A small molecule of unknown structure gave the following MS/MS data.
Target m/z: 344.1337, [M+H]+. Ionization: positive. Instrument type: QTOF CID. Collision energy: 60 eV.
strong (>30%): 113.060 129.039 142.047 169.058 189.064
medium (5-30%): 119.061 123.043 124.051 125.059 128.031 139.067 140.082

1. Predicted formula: C14H16F3N5O2
2. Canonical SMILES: C1CCc2c1c(C(F)(F)F)nn2CC(=O)Nc1cc(OC)n(C)n1
